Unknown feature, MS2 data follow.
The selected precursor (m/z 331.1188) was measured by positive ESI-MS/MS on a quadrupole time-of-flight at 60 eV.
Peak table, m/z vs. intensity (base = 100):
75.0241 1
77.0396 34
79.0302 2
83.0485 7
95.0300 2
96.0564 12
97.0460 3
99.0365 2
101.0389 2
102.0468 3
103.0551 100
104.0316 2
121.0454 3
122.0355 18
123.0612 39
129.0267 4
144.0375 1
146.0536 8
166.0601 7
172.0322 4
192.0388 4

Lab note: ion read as [M+H]+, so M = 331.1188 - 1.0073 = 330.1115 Da.
Accurate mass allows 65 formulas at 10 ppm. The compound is C14H14F4N4O (+3.5 ppm, 8 rings plus double bonds).
Candidate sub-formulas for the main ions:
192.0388 C6H5F3N3O+, loss of C8H10FN
172.0322 C6H4F2N3O+, loss of C8H11F2N
166.0601 C5H7F3N3+, loss of C9H8FNO
122.0355 C5H4N3O+, loss of C9H11F4N
Interpreted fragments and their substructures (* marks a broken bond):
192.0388 *C(=O)Nc1ccn(CC(F)(F)F)n1
166.0601 *Nc1ccn(CC(F)(F)F)n1
122.0355 *Cn1ccc(NC(*)=O)n1
Best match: O=C(NCCc1cccc(F)c1)Nc1ccn(CC(F)(F)F)n1 [C14H14F4N4O]
